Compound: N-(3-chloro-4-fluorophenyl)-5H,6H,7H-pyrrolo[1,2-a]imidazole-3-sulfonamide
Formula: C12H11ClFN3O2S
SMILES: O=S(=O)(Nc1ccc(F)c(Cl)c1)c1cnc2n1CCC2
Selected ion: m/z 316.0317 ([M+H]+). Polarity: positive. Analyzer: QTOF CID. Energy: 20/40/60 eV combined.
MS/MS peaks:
- abundant, > 30 %: 145.0093 171.0226 [C6H7N2O2S+] 316.0324 [C12H12ClFN3O2S+]
- less abundant, 5–30 %: 68.0500 80.0502 95.0609 [C5H7N2+] 107.0609 [C6H7N2+] 109.0764 [C6H9N2+] 123.0558 189.0333
- low abundance, ≤ 5 %: 127.0326 [C5H7N2S+]
CCS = 168.3
